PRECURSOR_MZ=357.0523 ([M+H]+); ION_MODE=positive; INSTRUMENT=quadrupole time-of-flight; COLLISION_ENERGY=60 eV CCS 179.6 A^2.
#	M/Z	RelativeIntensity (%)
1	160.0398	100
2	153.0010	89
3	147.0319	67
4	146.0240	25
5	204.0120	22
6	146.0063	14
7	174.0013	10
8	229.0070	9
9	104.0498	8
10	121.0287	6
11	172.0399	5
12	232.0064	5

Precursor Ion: C15H12F3N2O3S+
Formula: C15H11F3N2O3S
Rdbe: 10
Smiles: O=C(NC1CC1C(F)(F)F)c1csc(-c2ccc3c(c2)OCO3)n1
